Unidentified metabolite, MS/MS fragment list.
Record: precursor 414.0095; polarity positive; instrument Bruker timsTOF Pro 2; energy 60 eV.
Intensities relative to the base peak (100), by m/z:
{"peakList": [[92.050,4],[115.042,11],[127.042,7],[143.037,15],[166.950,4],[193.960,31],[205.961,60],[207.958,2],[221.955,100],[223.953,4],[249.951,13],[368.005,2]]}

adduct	[M+H]+
formula	C18H12BrN3O4
smiles	Cn1c(=O)oc2cc(NC(=O)c3c(O)cnc4c(Br)cccc34)ccc21
